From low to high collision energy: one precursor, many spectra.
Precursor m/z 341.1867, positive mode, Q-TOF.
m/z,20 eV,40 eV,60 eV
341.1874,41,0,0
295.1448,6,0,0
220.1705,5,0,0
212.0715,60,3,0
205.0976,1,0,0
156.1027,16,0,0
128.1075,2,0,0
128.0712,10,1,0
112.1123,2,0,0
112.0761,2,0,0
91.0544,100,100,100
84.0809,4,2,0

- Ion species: [M+H]+
- Assign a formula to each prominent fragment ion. 212.0715 C13H10NO2+; 156.1027 C8H14NO2+; 128.0712 C6H10NO2+; 91.0544 C7H7+
- MolecularFormula: C20H24N2O3
- Structure, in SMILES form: CCOC1CCCN(C(=O)c2ccc(OCc3ccccc3)nc2)C1
